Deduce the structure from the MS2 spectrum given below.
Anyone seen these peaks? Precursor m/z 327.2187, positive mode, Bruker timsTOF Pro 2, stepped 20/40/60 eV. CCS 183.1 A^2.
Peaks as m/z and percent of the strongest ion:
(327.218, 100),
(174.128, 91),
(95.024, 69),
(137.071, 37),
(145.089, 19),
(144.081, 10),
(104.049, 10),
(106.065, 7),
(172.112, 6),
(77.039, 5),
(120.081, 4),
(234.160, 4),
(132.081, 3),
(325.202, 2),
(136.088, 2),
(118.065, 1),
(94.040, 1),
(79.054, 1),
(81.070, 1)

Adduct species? [M+H]+
How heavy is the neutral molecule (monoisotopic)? 326.2107
Determine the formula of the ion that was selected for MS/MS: C19H27N4O+
Peak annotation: 174.128 C12H16N+; 172.112 C12H14N+; 145.089 C10H11N+; 144.081 C10H10N+; 137.071 C7H9N2O+; 106.065 C7H8N+; 104.049 C7H6N+; 95.024 C4H3N2O+
Fragment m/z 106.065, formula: C7H8N+
The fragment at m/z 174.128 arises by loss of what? C7H11N3O
Motif-indicating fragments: 77.039 = phenyl
Provide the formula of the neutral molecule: C19H26N4O
Index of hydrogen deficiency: 9
Which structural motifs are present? amide; aniline nitrogen; benzene ring; piperidine; pyrazole
Enter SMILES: O=C(NCC1CCN(c2ccccc2)CC1)c1ccn(C(C)C)n1
